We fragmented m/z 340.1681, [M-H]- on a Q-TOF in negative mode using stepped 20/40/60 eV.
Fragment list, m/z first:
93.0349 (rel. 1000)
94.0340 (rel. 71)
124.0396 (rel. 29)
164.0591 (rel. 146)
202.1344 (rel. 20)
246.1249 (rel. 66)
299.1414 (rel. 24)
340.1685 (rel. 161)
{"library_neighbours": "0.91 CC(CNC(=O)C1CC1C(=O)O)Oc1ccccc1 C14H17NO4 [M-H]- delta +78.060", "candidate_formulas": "C13H29Cl2N5O (+1.3 ppm), C12H29ClN5O2P (+1.9 ppm), C12H23N9OS (+2.2 ppm), C19H23N3O3 (+4.2 ppm); 40 CHNOPSFCl formulas within 10 ppm", "formula": "C19H23N3O3", "precursor_ion": "C19H22N3O3-", "fragments": "246.1249 C13H16N3O2-; 164.0591 C8H8N2O2-; 93.0349 C6H5O-", "groups": "urea; benzene ring; piperidine", "smiles": "Cc1noc(C2CC2)c1NC(=O)N1CCC(Oc2ccccc2)CC1"}
